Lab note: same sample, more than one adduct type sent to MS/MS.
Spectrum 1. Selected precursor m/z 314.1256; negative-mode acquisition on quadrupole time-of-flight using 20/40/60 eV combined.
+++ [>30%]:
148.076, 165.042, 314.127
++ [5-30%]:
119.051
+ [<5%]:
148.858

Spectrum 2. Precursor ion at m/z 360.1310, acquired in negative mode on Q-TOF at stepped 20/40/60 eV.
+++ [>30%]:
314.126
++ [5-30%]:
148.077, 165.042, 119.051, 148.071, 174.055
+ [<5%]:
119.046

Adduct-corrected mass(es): 315.1329 from 314.1256 as [M-H]-; 315.1328 from 360.1310 as [M+HCOO]-.
{"formula": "C15H17N5O3", "fragments": "from the [M-H]- precursor, 165.042 C6H5N4O2-; 148.076 C9H10NO-; 119.051 C8H7O-", "smiles": "c1nn(CC(N)=O)cc1NC(=O)N1CCc2ccc(O)cc2C1"}
